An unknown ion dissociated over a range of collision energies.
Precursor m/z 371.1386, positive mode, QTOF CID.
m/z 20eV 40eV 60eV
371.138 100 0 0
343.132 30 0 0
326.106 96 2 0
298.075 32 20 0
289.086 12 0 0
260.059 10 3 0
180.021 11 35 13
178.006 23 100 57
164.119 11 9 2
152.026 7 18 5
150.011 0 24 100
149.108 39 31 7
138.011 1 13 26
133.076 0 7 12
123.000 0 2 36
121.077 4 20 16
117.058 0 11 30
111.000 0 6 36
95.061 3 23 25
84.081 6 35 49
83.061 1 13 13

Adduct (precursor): [M+H]+. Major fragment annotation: 289.086 C14H14ClN4O+, 164.119 C9H14N3+, 149.108 C9H13N2+, 133.076 C8H9N2+, 121.077 C7H9N2+, 117.058 C8H7N+, 111.000 C6H4Cl+, 95.061 C5H7N2+. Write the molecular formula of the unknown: C18H19ClN6O. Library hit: 1-[1-(2-chlorophenyl)-1H-1,2,3-triazole-4-carbonyl]-2-(1-methyl-1H-pyrazol-5-yl)piperidine. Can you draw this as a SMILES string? Cn1nccc1C1CCCCN1C(=O)c1cn(-c2ccccc2Cl)nn1.
